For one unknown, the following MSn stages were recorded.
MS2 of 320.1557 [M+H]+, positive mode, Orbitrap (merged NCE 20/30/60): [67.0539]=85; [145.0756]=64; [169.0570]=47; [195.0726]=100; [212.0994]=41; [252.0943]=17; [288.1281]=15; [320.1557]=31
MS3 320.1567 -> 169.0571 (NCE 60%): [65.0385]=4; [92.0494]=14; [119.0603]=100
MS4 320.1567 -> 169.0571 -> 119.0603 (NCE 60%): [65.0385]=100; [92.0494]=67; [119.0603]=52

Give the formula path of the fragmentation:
C17H20F2N3O+ -(C9H13NO)-> C8H7F2N2+ -(CF2)-> C7H7N2+
FORMULA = C17H19F2N3O
SMILES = CC(NC(=O)CC1C=CCC1)c1nc2ccccc2n1C(F)F
